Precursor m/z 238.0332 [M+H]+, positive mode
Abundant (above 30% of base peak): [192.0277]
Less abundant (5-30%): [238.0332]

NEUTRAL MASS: 237.0260
CANDIDATE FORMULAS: C11H8FNO2S (-0.2 ppm), C6H9ClFN5S (+3.4 ppm), C8H6F3NO4 (+4.4 ppm); 7 CHNOPSFCl formulas within 5 ppm
FORMULA: C11H8FNO2S
FRAGMENTS: 192.0277 C10H7FNS+
NEUTRAL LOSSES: CH2O2 (formic acid (or H2O + CO)) to 192.0277
SMILES: O=C(O)Cc1csc(-c2ccccc2F)n1
INSTRUMENT: Orbitrap ID-X
COLLISION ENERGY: NCE 20
